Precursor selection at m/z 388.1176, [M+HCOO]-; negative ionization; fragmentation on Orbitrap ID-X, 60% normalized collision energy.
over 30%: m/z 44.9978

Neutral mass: 343.1200
Formulas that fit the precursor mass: C17H18ClN5O (-1.7 ppm), C12H18ClF4N5 (+2.1 ppm), C11H23Cl2N5O3 (+4.7 ppm); 35 CHNOPSFCl formulas within 5 ppm
From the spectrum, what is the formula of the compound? C17H18ClN5O
Degrees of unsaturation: 11
Give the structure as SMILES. CCc1cc(N2CCC(Oc3ccc(Cl)cc3)C2)n2ncnc2n1
Common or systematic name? 3-(4-chlorophenoxy)-1-{5-ethyl-[1,2,4]triazolo[1,5-a]pyrimidin-7-yl}pyrrolidine
